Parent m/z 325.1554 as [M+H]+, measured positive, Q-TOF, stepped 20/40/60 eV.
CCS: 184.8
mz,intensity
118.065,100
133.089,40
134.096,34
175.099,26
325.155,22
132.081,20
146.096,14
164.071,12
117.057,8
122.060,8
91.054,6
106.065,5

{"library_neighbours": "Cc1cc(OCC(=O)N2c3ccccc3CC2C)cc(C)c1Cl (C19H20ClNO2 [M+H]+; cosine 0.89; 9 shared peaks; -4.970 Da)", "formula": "C19H20N2O3", "precursor_ion": "C19H21N2O3+", "smiles": "c1cc(NC(C)=O)ccc1OCC(=O)N1c2ccccc2CC1C", "name": "N-{4-[2-(2-methyl-2,3-dihydro-1H-indol-1-yl)-2-oxoethoxy]phenyl}acetamide"}
